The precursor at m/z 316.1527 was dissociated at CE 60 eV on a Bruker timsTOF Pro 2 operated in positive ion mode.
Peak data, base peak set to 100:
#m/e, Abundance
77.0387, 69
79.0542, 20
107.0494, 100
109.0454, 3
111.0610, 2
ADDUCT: [M+H]+
FORMULA: C16H20F3NO2
SMILES: CN(Cc1cccc(O)c1)C(=O)C1CCCCC1C(F)(F)F
